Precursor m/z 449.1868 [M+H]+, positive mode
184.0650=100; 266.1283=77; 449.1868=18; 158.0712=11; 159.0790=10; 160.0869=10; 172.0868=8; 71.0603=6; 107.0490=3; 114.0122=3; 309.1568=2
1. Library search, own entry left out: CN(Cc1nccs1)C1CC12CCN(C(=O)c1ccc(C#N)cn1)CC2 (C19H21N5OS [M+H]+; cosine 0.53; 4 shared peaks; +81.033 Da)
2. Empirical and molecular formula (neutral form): C22H24N8OS
3. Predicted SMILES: CN(C)c1nc(N)nc(CSc2nnc(CCc3ccccc3O)n2-c2ccccc2)n1
4. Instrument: Orbitrap ID-X
5. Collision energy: NCE 20/45/60 merged
